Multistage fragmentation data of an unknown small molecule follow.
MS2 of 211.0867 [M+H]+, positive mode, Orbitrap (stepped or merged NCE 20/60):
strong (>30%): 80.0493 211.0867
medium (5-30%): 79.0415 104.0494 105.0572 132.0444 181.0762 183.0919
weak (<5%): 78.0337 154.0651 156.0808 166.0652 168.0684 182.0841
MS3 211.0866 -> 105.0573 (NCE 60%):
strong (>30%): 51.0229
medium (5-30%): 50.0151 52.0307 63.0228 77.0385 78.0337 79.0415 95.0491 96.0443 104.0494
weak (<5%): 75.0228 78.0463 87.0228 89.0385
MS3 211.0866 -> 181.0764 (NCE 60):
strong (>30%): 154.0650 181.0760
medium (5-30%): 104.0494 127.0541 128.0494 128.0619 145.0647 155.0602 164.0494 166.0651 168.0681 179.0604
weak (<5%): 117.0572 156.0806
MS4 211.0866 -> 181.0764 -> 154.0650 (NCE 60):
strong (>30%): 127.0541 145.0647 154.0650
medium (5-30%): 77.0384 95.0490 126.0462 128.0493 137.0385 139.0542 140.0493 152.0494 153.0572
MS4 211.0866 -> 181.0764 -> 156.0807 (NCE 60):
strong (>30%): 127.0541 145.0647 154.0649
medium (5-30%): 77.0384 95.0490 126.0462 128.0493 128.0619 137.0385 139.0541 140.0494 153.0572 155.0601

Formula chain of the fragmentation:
C13H11N2O+ -(C6H4NO)-> C7H7N+
C13H11N2O+ -(CH2O)-> C12H9N2+ -(CHN)-> C11H8N+
Formula	C13H10N2O
Smiles	O=C(C=Cc1cccnc1)c1ccncc1
